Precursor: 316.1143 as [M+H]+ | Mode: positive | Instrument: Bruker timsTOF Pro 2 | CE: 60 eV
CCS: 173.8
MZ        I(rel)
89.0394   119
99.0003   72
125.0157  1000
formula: C15H22ClNO2S
precursor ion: C15H23ClNO2S+
diagnostic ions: 125.0157 = chlorobenzyl
smiles: CCC(CNC1CCCS(=O)(=O)C1)c1ccc(Cl)cc1
